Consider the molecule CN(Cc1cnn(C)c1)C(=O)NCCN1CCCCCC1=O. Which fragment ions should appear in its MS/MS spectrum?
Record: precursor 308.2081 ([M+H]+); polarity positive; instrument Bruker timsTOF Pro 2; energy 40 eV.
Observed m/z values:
abundant (>30%): 95.061 [C5H7N2+]
less abundant (5-30%): 99.056 [C4H7N2O+] 140.107 [C8H14NO+]
low abundance (<5%): 126.103 [C6H12N3+] 165.103 [C9H13N2O+] 183.113 [C9H15N2O2+]
Collision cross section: 177.2
